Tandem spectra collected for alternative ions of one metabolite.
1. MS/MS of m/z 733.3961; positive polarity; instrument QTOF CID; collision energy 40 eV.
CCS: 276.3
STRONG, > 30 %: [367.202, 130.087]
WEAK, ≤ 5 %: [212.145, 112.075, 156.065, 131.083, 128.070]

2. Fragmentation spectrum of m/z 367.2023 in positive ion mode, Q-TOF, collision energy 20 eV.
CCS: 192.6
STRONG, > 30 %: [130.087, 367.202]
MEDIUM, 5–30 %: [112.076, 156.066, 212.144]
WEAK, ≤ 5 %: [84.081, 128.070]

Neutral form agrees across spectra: 366.1944 from 733.3961 as [2M+H]+, 366.1950 from 367.2023 as [M+H]+.
- Determine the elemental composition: C22H26N2O3
- Major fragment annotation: from the [2M+H]+ precursor, 367.202 C22H27N2O3+, 212.145 C15H18N+, 130.087 C6H12NO2+, 112.075 C6H10NO+
- Structure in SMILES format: C1(C(=O)O)CCN(C(=O)NCCC(c2ccccc2)c2ccccc2)CC1
